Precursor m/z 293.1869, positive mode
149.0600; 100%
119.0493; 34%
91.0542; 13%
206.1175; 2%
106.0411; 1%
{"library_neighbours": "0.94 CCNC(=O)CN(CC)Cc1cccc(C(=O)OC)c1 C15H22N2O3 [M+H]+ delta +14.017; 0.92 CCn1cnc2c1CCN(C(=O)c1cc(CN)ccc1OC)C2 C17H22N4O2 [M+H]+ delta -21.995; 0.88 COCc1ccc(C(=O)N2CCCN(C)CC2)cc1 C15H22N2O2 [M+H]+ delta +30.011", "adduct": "[M+H]+", "neutral_mass": "292.1787", "candidate_formulas": "C15H29ClO3 (-3.1 ppm), C16H24N2O3 (+3.2 ppm), C14H21FN6 (-5.3 ppm), C13H28N2O3S (-8.4 ppm), C11H22F2N6O (-9.2 ppm); 14 CHNOPSFCl formulas within 10 ppm", "formula": "C16H24N2O3", "fragments": "149.0600 C9H9O2+; 119.0493 C8H7O+; 91.0542 C7H7+", "smiles": "c1c(CN(CC)CC(=O)NC(C)C)cccc1C(=O)OC", "instrument": "Bruker timsTOF Pro 2", "collision_energy": "40 eV", "ccs": "173.2"}
